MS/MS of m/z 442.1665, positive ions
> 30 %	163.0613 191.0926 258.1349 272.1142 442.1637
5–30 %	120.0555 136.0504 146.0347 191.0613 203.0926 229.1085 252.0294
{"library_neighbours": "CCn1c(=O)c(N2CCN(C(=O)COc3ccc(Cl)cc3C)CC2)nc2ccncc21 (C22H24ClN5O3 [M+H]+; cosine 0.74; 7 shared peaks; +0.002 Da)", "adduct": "[M+H]+", "neutral_mass": "441.1601", "candidate_formulas": "C21H29Cl2N3O3 (+1.4 ppm), C12H27F3N5O7P (-1.8 ppm), C25H20FN5O2 (-2.0 ppm), C14H30F3N3O5S2 (+3.0 ppm), C19H25ClF5N3O (-3.2 ppm); 100 CHNOPSFCl formulas within 5 ppm", "formula": "C25H20FN5O2", "fragments": "163.0613 C7H7N4O+; 146.0347 C7H4N3O+", "groups": "amide; benzene ring; pyrazole; pyrimidine; aryl fluoride", "smiles": "O=C(NCCn1ncc2c(=O)n(Cc3ccc(F)cc3)cnc21)c1cccc2ccccc12", "instrument": "Orbitrap ID-X, MSn scans merged into one pseudo-MS2", "collision_energy": "stepped or merged NCE 20/40/45/60"}
